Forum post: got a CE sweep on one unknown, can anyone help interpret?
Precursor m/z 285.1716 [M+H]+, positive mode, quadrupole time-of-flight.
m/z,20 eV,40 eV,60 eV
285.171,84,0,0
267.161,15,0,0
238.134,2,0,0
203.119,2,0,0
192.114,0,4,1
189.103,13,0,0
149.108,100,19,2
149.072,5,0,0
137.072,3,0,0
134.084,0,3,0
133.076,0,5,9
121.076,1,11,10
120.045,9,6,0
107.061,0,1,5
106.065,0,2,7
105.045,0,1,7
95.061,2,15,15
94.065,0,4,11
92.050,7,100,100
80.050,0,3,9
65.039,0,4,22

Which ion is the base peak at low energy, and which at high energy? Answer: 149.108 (C9H13N2+) and 92.050 (C6H6N+), respectively.
- Annotate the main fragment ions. 267.161 C16H19N4+; 189.103 C11H13N2O+; 149.108 C9H13N2+; 121.076 C7H9N2+; 95.061 C5H7N2+; 94.065 C6H8N+; 92.050 C6H6N+; 65.039 C5H5+
- what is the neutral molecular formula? C16H20N4O
- Write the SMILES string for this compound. Cc1cccc(C(=O)N2CCCCC2c2ccnn2C)n1
- Name: 2-methyl-6-[2-(1-methyl-1H-pyrazol-5-yl)piperidine-1-carbonyl]pyridine
